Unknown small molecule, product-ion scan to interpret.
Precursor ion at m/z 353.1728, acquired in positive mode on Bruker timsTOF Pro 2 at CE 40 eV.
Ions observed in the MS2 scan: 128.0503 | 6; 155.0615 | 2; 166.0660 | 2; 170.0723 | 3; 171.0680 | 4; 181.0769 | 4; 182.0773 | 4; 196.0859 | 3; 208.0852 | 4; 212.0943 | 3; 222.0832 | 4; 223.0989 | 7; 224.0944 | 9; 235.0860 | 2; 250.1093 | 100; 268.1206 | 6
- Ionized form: [M+H]+
- Neutral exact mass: 352.1648
- Empirical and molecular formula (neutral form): C18H20N6O2
- What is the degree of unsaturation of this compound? 12
- What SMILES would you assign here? CC(C)NC(=O)OC1CN(c2cc(-c3ccccc3)nc3ncnn23)C1
